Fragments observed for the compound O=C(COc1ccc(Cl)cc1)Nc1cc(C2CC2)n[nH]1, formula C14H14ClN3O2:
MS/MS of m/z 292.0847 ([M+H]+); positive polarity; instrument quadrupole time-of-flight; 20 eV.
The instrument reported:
123.080 (311), 136.088 (300), 141.011 (54), 164.083 (486), 165.090 (308), 274.075 (159), 292.085 (999)
